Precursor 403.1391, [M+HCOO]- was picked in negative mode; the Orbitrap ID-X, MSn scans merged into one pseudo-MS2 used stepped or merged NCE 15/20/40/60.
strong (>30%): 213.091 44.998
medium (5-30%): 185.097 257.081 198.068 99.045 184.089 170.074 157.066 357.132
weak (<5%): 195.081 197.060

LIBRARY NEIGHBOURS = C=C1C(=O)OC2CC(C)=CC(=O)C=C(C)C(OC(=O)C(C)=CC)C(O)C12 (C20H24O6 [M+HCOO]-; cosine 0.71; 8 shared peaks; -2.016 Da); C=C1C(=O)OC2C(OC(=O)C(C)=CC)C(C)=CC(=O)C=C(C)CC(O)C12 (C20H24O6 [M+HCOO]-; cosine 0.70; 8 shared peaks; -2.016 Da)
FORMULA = C20H22O6
FRAGMENTS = 213.091 C14H13O2-; 185.097 C13H13O-; 44.998 CHO2-
CLASS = Fatty acid esters
NP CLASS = Terpenoids / Sesquiterpenoids / Guaiane sesquiterpenoids
NAME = Deoxypumilin
SMILES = C=C1C(=O)OC2C3C(C)=CC(=O)C3=C(C)C(OC(=O)C(C)=CC)C(O)C12
